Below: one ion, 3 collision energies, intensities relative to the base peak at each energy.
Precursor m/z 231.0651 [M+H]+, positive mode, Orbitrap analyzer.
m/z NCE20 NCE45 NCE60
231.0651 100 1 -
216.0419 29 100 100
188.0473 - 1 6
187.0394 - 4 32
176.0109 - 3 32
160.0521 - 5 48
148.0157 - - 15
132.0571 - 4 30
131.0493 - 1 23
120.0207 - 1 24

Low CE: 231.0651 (C13H11O4+) most intense. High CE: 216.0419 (C12H8O4+) most intense.
What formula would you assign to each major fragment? 216.0419 C12H8O4+, 187.0394 C11H7O3+. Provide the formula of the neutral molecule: C13H10O4. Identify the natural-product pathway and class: Polyketides / Chromanes. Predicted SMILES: COc1c2ccoc2cc2oc(C)cc(=O)c12. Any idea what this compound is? Visnagin. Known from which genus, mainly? Ammi.
